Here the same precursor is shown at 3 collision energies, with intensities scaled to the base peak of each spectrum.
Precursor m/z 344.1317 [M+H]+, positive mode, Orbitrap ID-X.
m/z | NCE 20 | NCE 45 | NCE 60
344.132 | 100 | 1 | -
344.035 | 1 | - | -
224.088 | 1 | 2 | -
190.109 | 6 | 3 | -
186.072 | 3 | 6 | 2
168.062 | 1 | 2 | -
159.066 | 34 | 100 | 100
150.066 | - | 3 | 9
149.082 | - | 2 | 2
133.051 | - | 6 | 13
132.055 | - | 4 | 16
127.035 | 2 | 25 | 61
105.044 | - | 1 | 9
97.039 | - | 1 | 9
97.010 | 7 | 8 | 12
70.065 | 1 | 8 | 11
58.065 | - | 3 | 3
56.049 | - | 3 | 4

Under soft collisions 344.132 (C17H16F2N5O+) leads; under hard collisions 159.066 (C8H7N4+) leads.
1. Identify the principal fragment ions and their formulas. 159.066 C8H7N4+, 133.051 C6H5N4+, 132.055 C7H6N3+, 127.035 C7H5F2+, 70.065 C4H8N+
2. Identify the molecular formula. C17H15F2N5O
3. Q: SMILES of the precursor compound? c1(C#N)nccnc1N1CC(N(C)C(=O)Cc2ccc(F)cc2F)C1
